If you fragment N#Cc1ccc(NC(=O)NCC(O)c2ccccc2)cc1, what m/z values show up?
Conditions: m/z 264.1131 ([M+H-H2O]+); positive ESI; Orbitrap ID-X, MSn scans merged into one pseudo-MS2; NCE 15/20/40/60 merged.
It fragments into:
51.0229 11
65.0385 3
77.0385 23 C6H5+
91.0541 14 C7H7+
93.0697 5 C7H9+
95.0490 26
103.0541 54 C8H7+
105.0446 4 C6H5N2+
120.0805 100 C8H10N+
264.1129 3 C16H14N3O+
